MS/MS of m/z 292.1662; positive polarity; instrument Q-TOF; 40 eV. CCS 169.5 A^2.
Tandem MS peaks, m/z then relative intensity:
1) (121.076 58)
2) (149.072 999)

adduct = [M+H]+
candidate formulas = C8H21N9OS (-0.2 ppm), C15H21N3O3 (+2.2 ppm), C9H22N7O2P (+5.7 ppm), C12H25N3O3S (-9.4 ppm); 14 CHNOPSFCl formulas within 10 ppm
formula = C15H21N3O3
fragments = 149.072 C8H9N2O+; 121.076 C7H9N2+
smiles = Cc1ccc(NC(=O)N2CCOC3(CCOC3)C2)c(C)n1
